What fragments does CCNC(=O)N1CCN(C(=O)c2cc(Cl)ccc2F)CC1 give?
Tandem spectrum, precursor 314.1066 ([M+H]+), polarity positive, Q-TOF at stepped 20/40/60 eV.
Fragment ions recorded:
108.9845 (4)  128.9906 (25)  156.9861 (100)  200.0259 (3)  200.0303 (6)  226.0446 (4)  243.0704 (53)  245.0607 (2)
CCS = 168.5
